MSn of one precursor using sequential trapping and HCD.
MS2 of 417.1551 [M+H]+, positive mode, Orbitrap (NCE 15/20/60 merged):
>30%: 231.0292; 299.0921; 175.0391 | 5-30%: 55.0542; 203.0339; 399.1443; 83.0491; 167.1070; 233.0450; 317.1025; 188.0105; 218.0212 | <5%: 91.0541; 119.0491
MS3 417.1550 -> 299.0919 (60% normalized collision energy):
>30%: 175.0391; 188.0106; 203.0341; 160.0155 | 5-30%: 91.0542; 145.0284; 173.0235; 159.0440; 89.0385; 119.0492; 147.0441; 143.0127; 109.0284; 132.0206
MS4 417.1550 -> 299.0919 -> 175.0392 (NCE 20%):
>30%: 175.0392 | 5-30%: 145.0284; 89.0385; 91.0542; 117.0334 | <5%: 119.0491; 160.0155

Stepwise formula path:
C22H25O8+ -(C5H10O3)-> C17H15O5+ -(C7H8O2)-> C10H7O3+
1. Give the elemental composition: C22H24O8
2. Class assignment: Coumarins and derivatives / Furanocoumarins
3. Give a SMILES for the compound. CC=C(C)C(=O)OC(COc1c2occc2c(OC)c2ccc(=O)oc12)C(C)(C)O
